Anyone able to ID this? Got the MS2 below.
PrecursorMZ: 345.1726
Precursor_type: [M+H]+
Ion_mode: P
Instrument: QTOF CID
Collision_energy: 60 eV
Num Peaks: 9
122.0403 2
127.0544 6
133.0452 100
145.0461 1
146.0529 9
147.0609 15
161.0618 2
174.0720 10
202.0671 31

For [M+H]+ the neutral molecule weighs 345.1726 - 1.0073 = 344.1653.
formula_candidates=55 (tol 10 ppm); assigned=C18H21FN4O2; error=+1.4 ppm; rdbe=10
Candidate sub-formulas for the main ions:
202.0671 C12H9FNO+, loss of C6H13N3O
174.0720 C11H9FN+, loss of C7H13N3O2
The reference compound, Cn1c(C(=O)NC2CCN(C(N)=O)CC2)ccc1-c1ccc(F)cc1, has the formula C18H21FN4O2.
